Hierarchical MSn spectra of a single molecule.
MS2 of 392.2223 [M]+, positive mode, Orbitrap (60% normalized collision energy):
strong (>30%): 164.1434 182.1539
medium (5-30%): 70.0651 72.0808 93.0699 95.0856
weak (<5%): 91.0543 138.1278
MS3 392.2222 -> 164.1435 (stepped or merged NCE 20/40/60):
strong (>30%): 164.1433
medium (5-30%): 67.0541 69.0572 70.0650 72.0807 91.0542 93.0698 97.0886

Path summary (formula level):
C25H30NO3+ -(C14H12O3)-> C11H18N+
1. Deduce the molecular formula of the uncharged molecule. C25H30NO3+
2. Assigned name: Trospium
3. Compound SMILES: O=C(OC1CC2CCC(C1)[N+]21CCCC1)C(O)(c1ccccc1)c1ccccc1
